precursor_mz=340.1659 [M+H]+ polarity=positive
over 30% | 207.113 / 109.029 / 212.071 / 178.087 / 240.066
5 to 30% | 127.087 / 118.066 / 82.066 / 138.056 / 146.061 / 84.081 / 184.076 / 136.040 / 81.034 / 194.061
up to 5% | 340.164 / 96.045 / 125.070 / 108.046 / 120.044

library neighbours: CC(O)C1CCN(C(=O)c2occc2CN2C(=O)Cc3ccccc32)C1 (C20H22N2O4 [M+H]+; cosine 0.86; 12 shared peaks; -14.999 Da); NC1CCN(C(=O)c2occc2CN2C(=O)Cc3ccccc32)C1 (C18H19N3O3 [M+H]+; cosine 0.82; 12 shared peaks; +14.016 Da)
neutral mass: 339.1583
candidate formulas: C19H21N3O3 (+1.0 ppm), C12H21N9OS (-1.0 ppm), C11H22F5N3O3 (+1.4 ppm), C11H22FN5O6 (+9.5 ppm); 45 CHNOPSFCl formulas within 10 ppm
formula: C19H21N3O3
precursor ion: C19H22N3O3+
fragments: 240.066 C14H10NO3+; 212.071 C13H10NO2+; 207.113 C11H15N2O2+; 178.087 C10H12NO2+; 127.087 C6H11N2O+; 118.066 C8H8N+; 109.029 C6H5O2+; 82.066 C5H8N+
groups: amide; lactam; primary amine; benzene ring; pyrrolidine; furan
smiles: NCC1CCN(C(=O)c2occc2CN2C(=O)Cc3ccccc32)C1
instrument: Bruker timsTOF Pro 2
collision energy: 40 eV
ccs: 177.7
